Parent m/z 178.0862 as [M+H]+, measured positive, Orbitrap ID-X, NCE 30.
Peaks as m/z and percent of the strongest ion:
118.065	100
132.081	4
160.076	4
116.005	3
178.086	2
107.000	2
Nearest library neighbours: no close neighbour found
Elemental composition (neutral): C10H11NO2
Fragment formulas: 160.076 C10H10NO+; 132.081 C9H10N+; 118.065 C8H8N+
Structure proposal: c1cccc2c1C(CC(=O)O)CN2
